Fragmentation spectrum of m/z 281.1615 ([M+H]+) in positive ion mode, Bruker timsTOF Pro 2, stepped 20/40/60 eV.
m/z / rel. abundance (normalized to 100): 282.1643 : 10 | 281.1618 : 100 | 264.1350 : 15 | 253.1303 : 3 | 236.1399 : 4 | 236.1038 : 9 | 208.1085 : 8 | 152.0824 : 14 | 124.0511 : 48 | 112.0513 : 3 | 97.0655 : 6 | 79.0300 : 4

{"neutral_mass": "280.1535", "precursor_ion": "C13H21N4O3+", "fragments": "264.1350 C13H18N3O3+; 236.1399 C12H18N3O2+; 236.1038 C11H14N3O3+; 208.1085 C10H14N3O2+; 152.0824 C7H10N3O+; 124.0511 C5H6N3O+; 97.0655 C6H9O+; 79.0300 C4H3N2+", "neutral_losses": "H3N (ammonia) to 264.1350, CH3NO (formamide (or NH3 + CO)) to 236.1399", "formula": "C13H20N4O3", "rdbe": "6", "groups": "amide, pyrimidine", "smiles": "C(Nc1cc(OCC)ncn1)C1(C(N)=O)CCOCC1"}
